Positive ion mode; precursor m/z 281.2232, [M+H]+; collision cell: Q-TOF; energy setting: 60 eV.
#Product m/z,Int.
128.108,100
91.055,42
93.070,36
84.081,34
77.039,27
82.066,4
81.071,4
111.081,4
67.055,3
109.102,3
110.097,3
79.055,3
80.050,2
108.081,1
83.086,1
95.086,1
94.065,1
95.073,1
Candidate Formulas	C13H29FN2O3 (-1.1 ppm), C16H28N2O2 (+3.0 ppm), C11H26F2N6 (-9.9 ppm); 6 CHNOPSFCl formulas within 10 ppm
Formula	C16H28N2O2
Fragments	128.108 C7H14NO+, 111.081 C7H11O+, 93.070 C7H9+, 91.055 C7H7+, 84.081 C5H10N+, 82.066 C5H8N+, 81.071 C6H9+, 77.039 C6H5+
Diagnostic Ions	84.081 = tetrahydropyridinium (piperidine type)
Smiles	NC1CCCCCCC1C(=O)N1C2CCC1CC(O)C2
